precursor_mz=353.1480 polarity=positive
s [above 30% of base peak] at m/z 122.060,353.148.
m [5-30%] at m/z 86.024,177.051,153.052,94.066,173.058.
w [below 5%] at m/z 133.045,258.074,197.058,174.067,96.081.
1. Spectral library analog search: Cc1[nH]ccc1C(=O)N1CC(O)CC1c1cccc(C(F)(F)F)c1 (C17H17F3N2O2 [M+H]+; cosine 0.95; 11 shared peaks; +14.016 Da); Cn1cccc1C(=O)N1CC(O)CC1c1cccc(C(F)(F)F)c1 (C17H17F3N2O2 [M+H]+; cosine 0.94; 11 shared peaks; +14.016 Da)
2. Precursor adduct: [M+H]+
3. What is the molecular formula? C18H19F3N2O2
4. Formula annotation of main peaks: 177.051 C11H7F2+, 153.052 C9H7F2+, 122.060 C7H8NO+, 94.066 C6H8N+, 86.024 C3H4NO2+
5. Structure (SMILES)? Cc1ccc(C(=O)N2CC(O)CC2c2cccc(C(F)(F)F)c2)n1C
6. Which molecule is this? 1-(1,5-dimethyl-1H-pyrrole-2-carbonyl)-5-[3-(trifluoromethyl)phenyl]pyrrolidin-3-ol
7. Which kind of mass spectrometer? Bruker timsTOF Pro 2
8. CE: stepped 20/40/60 eV
9. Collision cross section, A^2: 176.7
